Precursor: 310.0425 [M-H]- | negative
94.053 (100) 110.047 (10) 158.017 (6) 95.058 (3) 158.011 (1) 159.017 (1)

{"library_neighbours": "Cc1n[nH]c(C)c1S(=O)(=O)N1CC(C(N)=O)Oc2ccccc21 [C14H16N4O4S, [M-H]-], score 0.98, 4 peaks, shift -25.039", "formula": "C13H14ClN3O2S", "fragments": "94.053 C5H6N2-", "smiles": "Cc1n[nH]c(C)c1S(=O)(=O)N1CCc2c(Cl)cccc21", "instrument": "Bruker timsTOF Pro 2", "collision_energy": "60 eV", "ccs": "175.1"}
